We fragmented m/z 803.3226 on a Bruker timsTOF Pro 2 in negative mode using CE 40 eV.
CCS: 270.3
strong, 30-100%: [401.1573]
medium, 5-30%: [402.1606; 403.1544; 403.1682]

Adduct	[2M-H]-
Formula	C18H30N2O4S2
Fragments	401.1573 C18H29N2O4S2-
Rdbe	5
